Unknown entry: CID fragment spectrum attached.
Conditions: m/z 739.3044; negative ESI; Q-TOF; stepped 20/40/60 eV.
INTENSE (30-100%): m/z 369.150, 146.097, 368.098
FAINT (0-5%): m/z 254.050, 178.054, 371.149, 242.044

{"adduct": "[2M-H]-", "formula": "C17H26N2O5S", "name": "2-[(4-{[(4-methoxypiperidin-1-yl)sulfonyl]amino}phenyl)methyl]butanoic acid", "smiles": "CCC(Cc1ccc(NS(=O)(=O)N2CCC(OC)CC2)cc1)C(=O)O"}
